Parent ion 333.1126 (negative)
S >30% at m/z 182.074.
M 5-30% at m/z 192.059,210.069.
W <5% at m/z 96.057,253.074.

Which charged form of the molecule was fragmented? [M-H]-
Exact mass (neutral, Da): 334.1197
Deduce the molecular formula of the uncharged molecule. C16H19ClN4O2
Parent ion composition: C16H18ClN4O2-
Can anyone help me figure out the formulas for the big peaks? 210.069 C11H13ClNO-, 192.059 C11H11ClN-, 182.074 C10H13ClN-
Annotated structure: CCc1ccc(Cl)c(CC)c1NC(=O)C(=O)NCc1cc[nH]n1
Known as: N'-(3-chloro-2,6-diethylphenyl)-N-[(1H-pyrazol-3-yl)methyl]ethanediamide
Instrument: Bruker timsTOF Pro 2
CE: 40 eV
CCS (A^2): 179.9
